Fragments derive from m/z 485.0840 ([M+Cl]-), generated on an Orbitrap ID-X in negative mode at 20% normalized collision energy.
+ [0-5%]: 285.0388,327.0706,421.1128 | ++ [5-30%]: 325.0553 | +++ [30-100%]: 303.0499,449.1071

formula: C21H22O11
np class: Shikimates and Phenylpropanoids; Flavonoids
smiles: c1c(OC2OC(C)C(O)C(O)C2O)cc2c(c1O)C(=O)C(O)C(c1ccc(O)c(O)c1)O2
name: Taxifolin 7-O-rhamnoside
